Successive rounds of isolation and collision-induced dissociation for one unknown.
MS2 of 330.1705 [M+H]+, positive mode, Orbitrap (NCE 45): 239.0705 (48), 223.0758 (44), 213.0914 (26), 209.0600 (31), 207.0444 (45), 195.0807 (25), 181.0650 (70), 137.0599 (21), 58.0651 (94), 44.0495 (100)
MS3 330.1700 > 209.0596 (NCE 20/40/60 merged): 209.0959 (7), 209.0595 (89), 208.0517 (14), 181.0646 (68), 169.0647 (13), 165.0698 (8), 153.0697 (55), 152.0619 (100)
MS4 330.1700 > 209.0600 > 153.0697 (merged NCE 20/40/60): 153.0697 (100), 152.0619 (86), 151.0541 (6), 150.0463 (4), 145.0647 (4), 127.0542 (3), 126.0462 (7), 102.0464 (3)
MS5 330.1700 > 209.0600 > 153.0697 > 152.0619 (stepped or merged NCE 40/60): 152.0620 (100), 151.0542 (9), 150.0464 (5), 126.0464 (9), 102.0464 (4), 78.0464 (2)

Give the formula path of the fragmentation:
C19H24NO4+ -(C5H15NO2)-> C14H9O2+ -(C2O2)-> C12H9+ -(H)-> C12H8+
Candidate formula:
C19H23NO4
Compound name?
Sinomenine
Candidate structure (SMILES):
c12c(ccc(OC)c1O)CC1C3C=C(OC)C(=O)CC23CCN1C
